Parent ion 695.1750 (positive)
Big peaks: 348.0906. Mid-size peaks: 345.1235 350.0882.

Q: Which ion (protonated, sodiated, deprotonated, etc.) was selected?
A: [2M+H]+
Q: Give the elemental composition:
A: C17H17NO5S
Q: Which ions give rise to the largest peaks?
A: 348.0906 C17H18NO5S+
Q: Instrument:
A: Bruker timsTOF Pro 2
Q: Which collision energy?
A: 20 eV
Q: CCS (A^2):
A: 259.8
